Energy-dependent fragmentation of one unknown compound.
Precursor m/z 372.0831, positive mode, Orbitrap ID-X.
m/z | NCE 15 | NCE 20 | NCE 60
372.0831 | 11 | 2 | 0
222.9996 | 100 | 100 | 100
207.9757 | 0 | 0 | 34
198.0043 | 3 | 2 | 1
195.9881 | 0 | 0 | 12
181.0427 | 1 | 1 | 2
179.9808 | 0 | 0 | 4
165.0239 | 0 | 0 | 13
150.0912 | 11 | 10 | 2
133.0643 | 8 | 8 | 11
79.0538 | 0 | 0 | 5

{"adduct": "[M+H]+", "fragments": "222.9996 C9H7N2OS2+, 207.9757 C8H4N2OS2+, 165.0239 C8H7NOS+, 150.0912 C9H12NO+, 133.0643 C9H9O+", "formula": "C18H17N3O2S2", "smiles": "CCc1ccc(C(=O)NC(=S)Nc2nc3ccc(OC)cc3s2)cc1"}
